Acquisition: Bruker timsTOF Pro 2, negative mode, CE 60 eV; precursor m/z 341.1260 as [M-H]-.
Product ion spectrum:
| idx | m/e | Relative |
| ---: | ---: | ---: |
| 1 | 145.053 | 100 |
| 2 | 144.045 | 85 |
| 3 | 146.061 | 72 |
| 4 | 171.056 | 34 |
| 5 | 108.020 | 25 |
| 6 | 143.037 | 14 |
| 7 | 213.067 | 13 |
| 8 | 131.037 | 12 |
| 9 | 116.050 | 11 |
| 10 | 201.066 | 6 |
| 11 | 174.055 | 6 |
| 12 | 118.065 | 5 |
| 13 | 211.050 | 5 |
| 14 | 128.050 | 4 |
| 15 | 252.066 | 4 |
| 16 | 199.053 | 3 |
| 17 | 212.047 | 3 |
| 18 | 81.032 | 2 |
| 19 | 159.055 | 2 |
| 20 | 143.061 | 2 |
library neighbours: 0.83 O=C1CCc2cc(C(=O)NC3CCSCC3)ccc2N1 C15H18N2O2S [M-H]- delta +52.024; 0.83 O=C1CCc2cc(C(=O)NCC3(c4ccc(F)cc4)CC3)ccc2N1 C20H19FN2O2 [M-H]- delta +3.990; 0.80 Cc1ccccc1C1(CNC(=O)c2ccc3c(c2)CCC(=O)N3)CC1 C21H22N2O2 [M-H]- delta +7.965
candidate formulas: C17H18N4O4 (+1.4 ppm), C14H25ClF2N2OS (-3.3 ppm), C12H24FN2O6P (-6.8 ppm), C14H28Cl2N2OS (+9.8 ppm); 67 CHNOPSFCl formulas within 10 ppm
formula: C17H18N4O4
precursor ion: C17H17N4O4-
fragments: 171.056 C10H7N2O-; 146.061 C9H8NO-; 144.045 C9H6NO-; 116.050 C8H6N-; 108.020 C4H2N3O-
smiles: CC(C)(C(=O)O)n1cc(NC(=O)c2ccc3c(c2)CCC(=O)N3)cn1
name: 2-methyl-2-[4-(2-oxo-1,2,3,4-tetrahydroquinoline-6-amido)-1H-pyrazol-1-yl]propanoic acid
